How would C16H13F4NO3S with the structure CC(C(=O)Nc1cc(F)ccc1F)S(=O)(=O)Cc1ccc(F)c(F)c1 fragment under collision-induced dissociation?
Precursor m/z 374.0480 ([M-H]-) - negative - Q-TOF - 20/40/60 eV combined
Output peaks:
strong (>30%): 155.067 374.048 [C16H12F4NO3S-]
medium (5-30%): 127.036 [C7H5F2-] 219.030 [C9H9F2O2S-]
weak (<5%): 63.964 [O2S-] 107.030 [C7H4F-] 128.035 182.041
CCS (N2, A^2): 176.1
